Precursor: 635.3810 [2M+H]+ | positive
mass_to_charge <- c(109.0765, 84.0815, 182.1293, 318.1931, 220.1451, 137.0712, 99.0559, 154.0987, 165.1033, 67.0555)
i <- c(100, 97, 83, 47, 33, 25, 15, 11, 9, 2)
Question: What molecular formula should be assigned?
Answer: C16H23N5O2
Question: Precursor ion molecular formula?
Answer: C32H47N10O4+
Question: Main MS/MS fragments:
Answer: 318.1931 C16H24N5O2+; 220.1451 C12H18N3O+; 182.1293 C9H16N3O+; 154.0987 C7H12N3O+; 137.0712 C7H9N2O+; 109.0765 C6H9N2+; 99.0559 C4H7N2O+; 84.0815 C5H10N+
Question: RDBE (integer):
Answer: 8
Question: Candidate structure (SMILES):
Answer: n1(C)cc(OC2CCCC2NC(=O)Cc2c(C)n[nH]c2C)cn1
Question: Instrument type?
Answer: Bruker timsTOF Pro 2
Question: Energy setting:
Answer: 60 eV
Question: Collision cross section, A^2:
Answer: 247.8
